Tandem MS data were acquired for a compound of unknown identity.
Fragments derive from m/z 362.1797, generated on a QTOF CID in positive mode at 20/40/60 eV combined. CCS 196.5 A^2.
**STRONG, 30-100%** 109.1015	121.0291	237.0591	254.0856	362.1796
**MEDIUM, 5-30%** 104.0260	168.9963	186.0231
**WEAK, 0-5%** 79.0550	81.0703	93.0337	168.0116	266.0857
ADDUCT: [M+H]+
FORMULA: C20H27NO3S
SMILES: C(NC(=O)c1ccc(S(=O)(=O)C2CCCC2)cc1)C1(C2CC2)CCC1
